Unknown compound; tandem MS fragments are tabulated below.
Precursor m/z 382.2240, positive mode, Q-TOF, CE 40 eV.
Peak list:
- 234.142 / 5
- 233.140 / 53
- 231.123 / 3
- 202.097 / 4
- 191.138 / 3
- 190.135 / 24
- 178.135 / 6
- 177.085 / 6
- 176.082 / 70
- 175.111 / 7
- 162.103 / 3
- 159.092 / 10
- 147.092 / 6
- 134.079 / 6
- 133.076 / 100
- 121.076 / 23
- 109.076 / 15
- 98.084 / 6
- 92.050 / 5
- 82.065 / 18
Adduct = [M+H]+
Fragments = 233.140 C12H17N4O+; 190.135 C11H16N3+; 176.082 C9H10N3O+; 159.092 C10H11N2+; 133.076 C8H9N2+; 121.076 C7H9N2+; 109.076 C6H9N2+; 82.065 C5H8N+
Formula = C21H27N5O2
Rdbe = 11
Smiles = C(NC(=O)NC1c2ccccc2CC1O)c1cccnc1N1CCN(C)CC1
